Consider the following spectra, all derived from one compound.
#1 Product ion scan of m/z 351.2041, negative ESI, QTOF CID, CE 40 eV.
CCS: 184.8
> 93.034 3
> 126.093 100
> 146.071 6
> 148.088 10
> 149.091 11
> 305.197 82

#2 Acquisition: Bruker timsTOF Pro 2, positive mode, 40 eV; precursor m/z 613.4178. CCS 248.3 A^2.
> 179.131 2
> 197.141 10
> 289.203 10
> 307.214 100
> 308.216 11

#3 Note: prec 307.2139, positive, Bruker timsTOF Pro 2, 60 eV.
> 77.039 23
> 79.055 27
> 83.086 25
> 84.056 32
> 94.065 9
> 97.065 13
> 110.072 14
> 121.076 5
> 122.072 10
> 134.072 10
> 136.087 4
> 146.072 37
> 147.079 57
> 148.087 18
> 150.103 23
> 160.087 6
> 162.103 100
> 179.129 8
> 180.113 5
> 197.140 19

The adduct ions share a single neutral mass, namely 306.2059 from 351.2041 as [M+HCOO]-, 306.2053 from 613.4178 as [2M+H]+, 306.2066 from 307.2139 as [M+H]+.
Formula	C16H26N4O2
Fragments	from the [M+HCOO]- precursor, 305.197 C16H25N4O2-; 148.088 C8H10N3-; 146.071 C8H8N3-; 126.093 C7H12NO-; 93.034 C6H5O-
Smiles	Cn1cnnc1C1CC(O)C(CNC(=O)C2CCCCC2)C1
